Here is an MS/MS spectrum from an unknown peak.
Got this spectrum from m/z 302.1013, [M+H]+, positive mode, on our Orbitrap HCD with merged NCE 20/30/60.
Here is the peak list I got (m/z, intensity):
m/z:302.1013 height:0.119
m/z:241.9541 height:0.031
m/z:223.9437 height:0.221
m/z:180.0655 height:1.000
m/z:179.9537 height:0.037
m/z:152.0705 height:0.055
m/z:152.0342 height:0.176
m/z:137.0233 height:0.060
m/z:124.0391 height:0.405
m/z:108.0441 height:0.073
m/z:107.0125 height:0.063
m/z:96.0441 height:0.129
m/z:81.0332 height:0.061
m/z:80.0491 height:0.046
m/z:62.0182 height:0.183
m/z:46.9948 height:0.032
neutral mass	301.0950
precursor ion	C16H16NO5+
fragments	180.0655 C9H10NO3+, 152.0705 C8H10NO2+, 152.0342 C7H6NO3+, 137.0233 C7H5O3+, 124.0391 C6H6NO2+, 108.0441 C6H6NO+, 107.0125 C6H3O2+, 81.0332 C5H5O+
formula	C16H15NO5
rdbe	10
groups	ester, aniline nitrogen, benzene ring
name	ethyl 3-amino-4-(1,3-benzodioxol-5-yloxy)benzoate
smiles	CCOC(=O)c1ccc(Oc2ccc3c(c2)OCO3)c(N)c1
